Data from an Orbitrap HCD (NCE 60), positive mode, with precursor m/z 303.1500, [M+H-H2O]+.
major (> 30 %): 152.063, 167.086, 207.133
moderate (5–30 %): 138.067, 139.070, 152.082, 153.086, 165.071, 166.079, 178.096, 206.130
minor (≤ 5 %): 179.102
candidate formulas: C15H23F3N2S (-0.4 ppm), C12H22ClFN6O (+1.6 ppm), C20H20N2O2 (+2.5 ppm); 20 CHNOPSFCl formulas within 5 ppm
formula: C20H20N2O2
fragments: 167.086 C13H11+, 166.079 C13H10+, 165.071 C13H9+, 152.063 C12H8+
smiles: O=C(NCCC(O)c1cccc2ccccc12)Nc1ccccc1
